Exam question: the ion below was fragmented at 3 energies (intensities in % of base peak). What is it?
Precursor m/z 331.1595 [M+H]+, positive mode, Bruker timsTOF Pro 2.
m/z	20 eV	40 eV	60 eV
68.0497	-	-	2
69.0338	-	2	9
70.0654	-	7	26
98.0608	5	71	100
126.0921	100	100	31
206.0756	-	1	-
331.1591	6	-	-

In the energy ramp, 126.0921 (C7H12NO+) starts as the base peak and 98.0608 (C5H8NO+) ends as it.
Main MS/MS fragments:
126.0921 C7H12NO+, 98.0608 C5H8NO+, 70.0654 C4H8N+
Elemental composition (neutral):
C17H22N4OS
SMILES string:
c1cc(C)ccc1-c1nnc(SCCCN2CCCC2=O)n1C
Proposed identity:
1-(3-{[4-methyl-5-(4-methylphenyl)-4H-1,2,4-triazol-3-yl]sulfanyl}propyl)pyrrolidin-2-one
